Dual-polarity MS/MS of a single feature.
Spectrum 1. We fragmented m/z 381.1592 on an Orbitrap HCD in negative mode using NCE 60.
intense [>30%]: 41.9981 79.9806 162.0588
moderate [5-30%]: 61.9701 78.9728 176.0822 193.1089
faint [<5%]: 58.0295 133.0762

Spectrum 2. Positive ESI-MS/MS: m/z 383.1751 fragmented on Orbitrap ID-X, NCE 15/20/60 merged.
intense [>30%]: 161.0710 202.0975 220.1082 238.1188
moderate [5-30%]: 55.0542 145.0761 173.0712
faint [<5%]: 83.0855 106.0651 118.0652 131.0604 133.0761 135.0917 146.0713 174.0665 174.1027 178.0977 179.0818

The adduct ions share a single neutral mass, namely 382.1665 from 381.1592 as [M-H]-, 382.1678 from 383.1751 as [M+H]+.
Formula: C17H26N4O4S
Fragments: from the [M+H]+ precursor, 220.1082 C11H14N3O2+; 202.0975 C11H12N3O+; 161.0710 C9H9N2O+; 145.0761 C9H9N2+; 55.0542 C4H7+
Smiles: CC(=O)NCC1CCn2ncc(C(=O)NS(=O)(=O)C3CCCCC3)c2C1
